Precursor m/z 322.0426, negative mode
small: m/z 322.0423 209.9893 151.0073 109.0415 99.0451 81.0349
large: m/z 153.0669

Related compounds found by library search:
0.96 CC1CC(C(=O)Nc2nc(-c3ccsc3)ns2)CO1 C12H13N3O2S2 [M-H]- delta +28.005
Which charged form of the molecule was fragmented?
[M-H]-
Monoisotopic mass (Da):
323.0495
Which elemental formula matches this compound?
C14H14ClN3O2S
In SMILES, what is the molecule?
CC1CC(C(=O)Nc2nnc(-c3ccccc3Cl)s2)CO1
MS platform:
Bruker timsTOF Pro 2
CE:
40 eV
CCS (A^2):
177.2
